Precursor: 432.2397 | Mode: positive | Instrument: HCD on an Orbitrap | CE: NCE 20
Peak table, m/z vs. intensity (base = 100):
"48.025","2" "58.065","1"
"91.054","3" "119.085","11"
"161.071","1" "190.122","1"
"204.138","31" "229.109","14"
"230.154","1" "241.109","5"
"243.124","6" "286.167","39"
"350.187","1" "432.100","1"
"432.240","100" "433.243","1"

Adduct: [M+H]+
Neutral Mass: 431.2321
Precursor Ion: C25H30N5O2+
Fragments: 286.167 C15H20N5O+, 243.124 C13H15N4O+, 229.109 C12H13N4O+, 204.138 C13H18NO+, 119.085 C9H11+
Diagnostic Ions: 91.054 = benzyl/tropylium
Formula: C25H29N5O2
Rdbe: 14
Groups: amide, aniline nitrogen, benzene ring, pyridine
Smiles: CCC(C(=O)N1CCCN(c2ncccc2-c2nc(C3CC3)no2)CC1)c1ccccc1
Name: 1-{4-[3-(3-CYCLOPROPYL-1,2,4-OXADIAZOL-5-YL)PYRIDIN-2-YL]-1,4-DIAZEPAN-1-YL}-2-PHENYLBUTAN-1-ONE
